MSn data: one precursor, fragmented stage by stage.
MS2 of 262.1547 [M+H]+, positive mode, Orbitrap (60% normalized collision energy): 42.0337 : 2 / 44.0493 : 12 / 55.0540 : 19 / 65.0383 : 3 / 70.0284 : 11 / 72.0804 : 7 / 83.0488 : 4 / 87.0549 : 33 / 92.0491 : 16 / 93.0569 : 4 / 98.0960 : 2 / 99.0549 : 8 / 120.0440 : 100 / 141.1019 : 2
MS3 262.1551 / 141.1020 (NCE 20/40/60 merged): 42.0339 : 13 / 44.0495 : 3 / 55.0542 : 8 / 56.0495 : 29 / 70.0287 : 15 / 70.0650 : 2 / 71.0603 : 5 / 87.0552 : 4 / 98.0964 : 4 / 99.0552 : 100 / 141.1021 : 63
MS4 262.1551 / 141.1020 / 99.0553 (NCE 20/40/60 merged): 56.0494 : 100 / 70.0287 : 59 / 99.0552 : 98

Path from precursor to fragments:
C14H20N3O2+, minus C7H7NO gives C7H13N2O+, minus C3H6 gives C4H7N2O+
What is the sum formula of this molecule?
C14H19N3O2
What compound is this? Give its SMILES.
CCCC1C(=O)NCCN1C(=O)Cc1ccncc1
